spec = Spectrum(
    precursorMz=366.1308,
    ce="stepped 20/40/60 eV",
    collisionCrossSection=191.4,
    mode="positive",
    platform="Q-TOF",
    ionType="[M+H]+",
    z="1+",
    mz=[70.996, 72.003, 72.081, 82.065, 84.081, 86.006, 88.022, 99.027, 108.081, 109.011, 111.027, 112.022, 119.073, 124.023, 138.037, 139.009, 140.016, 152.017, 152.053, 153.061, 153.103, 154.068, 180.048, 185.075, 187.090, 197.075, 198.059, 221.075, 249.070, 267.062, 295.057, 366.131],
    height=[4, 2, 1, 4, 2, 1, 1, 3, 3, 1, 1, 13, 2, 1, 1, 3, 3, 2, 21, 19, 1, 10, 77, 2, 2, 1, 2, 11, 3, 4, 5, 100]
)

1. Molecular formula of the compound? C17H23N3O2S2
2. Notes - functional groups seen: amide; thioether; thiazole
3. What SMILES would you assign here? Cc1nc(CC2CC2)sc1C(=O)N1CSCC1C(=O)N(C)C1CC1
